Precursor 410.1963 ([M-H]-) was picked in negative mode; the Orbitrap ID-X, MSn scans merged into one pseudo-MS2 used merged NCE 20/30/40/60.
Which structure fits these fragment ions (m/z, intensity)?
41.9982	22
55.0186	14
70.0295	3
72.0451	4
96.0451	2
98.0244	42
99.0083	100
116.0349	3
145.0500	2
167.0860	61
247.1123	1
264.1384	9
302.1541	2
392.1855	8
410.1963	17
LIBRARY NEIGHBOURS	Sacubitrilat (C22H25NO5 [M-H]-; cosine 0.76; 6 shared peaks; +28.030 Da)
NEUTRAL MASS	411.2046
FORMULA	C24H29NO5
DIAGNOSTIC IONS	41.9982 = cyanate
RDBE	11
CLASS	Benzenoids > Benzene and substituted derivatives > Biphenyls and derivatives
NAME	Sacubitril
SMILES	CCOC(=O)C(C)CC(Cc1ccc(-c2ccccc2)cc1)NC(=O)CCC(=O)O
